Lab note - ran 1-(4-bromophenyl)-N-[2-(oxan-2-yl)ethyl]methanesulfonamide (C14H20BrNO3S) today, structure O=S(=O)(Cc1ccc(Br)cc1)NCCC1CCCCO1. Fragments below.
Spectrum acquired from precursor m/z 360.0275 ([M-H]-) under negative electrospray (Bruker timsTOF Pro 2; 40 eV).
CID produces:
63.962 <100> | 78.974 <42> | 91.981 <41> | 173.051 <26>
190.054 <16> | 360.027 <15> | 128.018 <9> | 78.919 <9>
173.059 <6> | 173.047 <4>
CCS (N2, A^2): 178.2
